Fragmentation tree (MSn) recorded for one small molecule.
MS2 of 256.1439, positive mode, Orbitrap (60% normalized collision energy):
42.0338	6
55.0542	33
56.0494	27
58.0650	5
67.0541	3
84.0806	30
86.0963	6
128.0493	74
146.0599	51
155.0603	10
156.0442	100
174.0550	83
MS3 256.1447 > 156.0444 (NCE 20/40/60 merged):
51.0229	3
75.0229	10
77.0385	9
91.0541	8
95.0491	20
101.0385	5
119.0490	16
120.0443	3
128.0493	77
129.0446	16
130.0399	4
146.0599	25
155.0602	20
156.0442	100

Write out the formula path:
C15H18N3O+ -(C5H12N2)-> C10H6NO+
adduct	[M+H]+
formula	C15H17N3O
smiles	C1CC(NC(=O)c2cccc3cccnc23)CCN1
